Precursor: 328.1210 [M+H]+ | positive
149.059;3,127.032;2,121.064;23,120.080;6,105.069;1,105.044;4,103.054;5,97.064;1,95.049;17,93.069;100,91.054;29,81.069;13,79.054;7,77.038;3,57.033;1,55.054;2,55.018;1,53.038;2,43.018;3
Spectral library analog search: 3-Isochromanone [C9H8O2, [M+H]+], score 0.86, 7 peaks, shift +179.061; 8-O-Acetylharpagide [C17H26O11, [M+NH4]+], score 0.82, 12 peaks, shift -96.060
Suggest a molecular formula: C15H21NO5S
Fragment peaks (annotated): 121.064 C8H9O+, 93.069 C7H9+, 91.054 C7H7+, 81.069 C6H9+, 79.054 C6H7+
Is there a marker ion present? 91.054 = benzyl/tropylium; 77.038 = phenyl
What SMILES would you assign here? S(=O)(=O)(CC1CCCCO1)NC(C(=O)O)c1cccc(C)c1
Which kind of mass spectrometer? Orbitrap ID-X
CE: 60% (normalized)
